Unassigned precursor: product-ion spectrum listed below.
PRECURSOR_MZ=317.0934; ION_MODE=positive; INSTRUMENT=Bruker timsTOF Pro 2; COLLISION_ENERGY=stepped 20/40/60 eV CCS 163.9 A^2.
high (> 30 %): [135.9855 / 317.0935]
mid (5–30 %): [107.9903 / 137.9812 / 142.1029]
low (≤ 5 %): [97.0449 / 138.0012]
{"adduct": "[M+H]+", "precursor_ion": "C14H16F3N2OS+", "fragments": "142.1029 C8H13FN+; 135.9855 C6H2NOS+; 107.9903 C5H2NS+", "formula": "C14H15F3N2OS", "rdbe": "7", "smiles": "CC1(C)CN(C(=O)c2sccc2C#N)CCC1C(F)(F)F"}
